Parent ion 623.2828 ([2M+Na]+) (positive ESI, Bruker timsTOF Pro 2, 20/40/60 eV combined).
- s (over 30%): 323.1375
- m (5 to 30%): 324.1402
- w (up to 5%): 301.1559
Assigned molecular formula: C17H20N2O3.
